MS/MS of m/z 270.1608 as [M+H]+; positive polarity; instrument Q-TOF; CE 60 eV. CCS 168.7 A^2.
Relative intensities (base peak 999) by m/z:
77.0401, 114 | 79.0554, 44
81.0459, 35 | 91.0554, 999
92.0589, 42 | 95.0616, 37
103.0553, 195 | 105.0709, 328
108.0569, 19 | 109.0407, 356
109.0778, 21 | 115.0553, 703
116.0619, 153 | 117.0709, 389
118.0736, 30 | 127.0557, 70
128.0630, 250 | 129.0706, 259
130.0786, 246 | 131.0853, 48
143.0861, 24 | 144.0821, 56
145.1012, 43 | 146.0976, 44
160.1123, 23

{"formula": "C16H19N3O", "smiles": "CC1C(c2ccccc2)CCN1C(=O)c1ccnn1C"}
